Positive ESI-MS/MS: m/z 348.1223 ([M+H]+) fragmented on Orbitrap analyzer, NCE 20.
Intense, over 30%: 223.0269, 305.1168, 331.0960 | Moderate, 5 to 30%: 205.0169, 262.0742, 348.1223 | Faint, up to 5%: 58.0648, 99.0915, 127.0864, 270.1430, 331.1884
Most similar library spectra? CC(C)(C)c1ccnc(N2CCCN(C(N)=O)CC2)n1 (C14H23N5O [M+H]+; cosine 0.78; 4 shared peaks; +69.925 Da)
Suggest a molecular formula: C16H18ClN5O2
What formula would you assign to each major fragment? 331.0960 C16H16ClN4O2+, 305.1168 C15H18ClN4O+, 262.0742 C13H13ClN3O+, 205.0169 C10H6ClN2O+
What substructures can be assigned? amide; urea; benzene ring; pyrazole; aryl chloride
Report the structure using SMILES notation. NC(=O)N1CCCN(C(=O)c2ccn(-c3ccc(Cl)cc3)n2)CC1
